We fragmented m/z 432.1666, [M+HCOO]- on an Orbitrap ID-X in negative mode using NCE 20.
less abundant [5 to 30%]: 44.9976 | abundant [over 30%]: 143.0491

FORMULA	C21H25NO6
FRAGMENTS	44.9976 CHO2-
GROUPS	amide, alcohol, benzene ring
SMILES	CC(=O)NC1C(Oc2cccc3ccccc23)OC2COC(C)(C)OC2C1O
